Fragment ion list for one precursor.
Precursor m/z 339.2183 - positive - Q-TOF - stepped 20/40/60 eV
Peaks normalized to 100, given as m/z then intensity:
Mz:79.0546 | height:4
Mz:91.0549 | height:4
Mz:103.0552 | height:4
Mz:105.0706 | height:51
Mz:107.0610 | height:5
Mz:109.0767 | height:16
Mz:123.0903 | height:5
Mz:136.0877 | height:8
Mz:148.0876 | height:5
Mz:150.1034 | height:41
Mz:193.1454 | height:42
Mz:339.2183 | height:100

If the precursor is [M+H]+, then M = 339.2183 - 1.0073 = 338.2110 Da.
Formula: C20H26N4O, +1.1 ppm, RDBE 10 (one of 26 candidates at 10 ppm).
Main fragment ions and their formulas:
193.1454 C10H17N4+, loss of C10H10O
150.1034 C8H12N3+, loss of C12H15NO
136.0877 C7H10N3+, loss of C13H17NO
109.0767 C6H9N2+, loss of C14H18N2O
105.0706 C8H9+, loss of C12H18N4O
Record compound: 1-[4-(3,6-dimethylpyrazin-2-yl)piperazin-1-yl]-3-phenylbutan-1-one [C20H26N4O] Cc1cnc(C)c(N2CCN(C(=O)CC(C)c3ccccc3)CC2)n1
